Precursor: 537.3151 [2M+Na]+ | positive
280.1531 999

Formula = C13H23NO4
Rdbe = 3
Instrument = Bruker timsTOF Pro 2
Collision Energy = 20 eV
Ccs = 219.6
